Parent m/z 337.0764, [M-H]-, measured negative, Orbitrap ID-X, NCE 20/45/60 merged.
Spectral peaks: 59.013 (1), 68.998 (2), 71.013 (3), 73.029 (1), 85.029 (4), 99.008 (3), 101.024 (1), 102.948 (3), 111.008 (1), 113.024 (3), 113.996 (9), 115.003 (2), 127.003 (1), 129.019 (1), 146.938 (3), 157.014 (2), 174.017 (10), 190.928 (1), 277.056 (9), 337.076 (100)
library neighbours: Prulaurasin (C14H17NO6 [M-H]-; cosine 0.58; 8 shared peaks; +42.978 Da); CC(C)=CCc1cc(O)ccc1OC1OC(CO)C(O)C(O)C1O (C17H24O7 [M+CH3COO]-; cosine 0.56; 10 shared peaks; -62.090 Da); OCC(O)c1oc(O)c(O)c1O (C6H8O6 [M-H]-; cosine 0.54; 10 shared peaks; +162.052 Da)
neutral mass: 338.0849
candidate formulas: C10H14N10S2 (-2.2 ppm), C11H20Cl2N6S (-3.1 ppm), C12H18O11 (-3.7 ppm), C12H9F3N8O (-4.3 ppm); 48 CHNOPSFCl formulas within 5 ppm
formula: C12H18O11
fragments: 277.056 C10H13O9-, 174.017 C6H6O6-, 113.996 C4H2O4-, 113.024 C5H5O3-, 85.029 C4H5O2-, 71.013 C3H3O2-
class: Lipids and lipid-like molecules > Fatty Acyls > Fatty acyl glycosides
np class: Carbohydrates; Saccharides
smiles: O=C1OC(C(O)CO)C(O)=C1OC1OC(CO)C(O)C(O)C1O
name: ascorbyl glucoside
reported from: Lycium barbarum
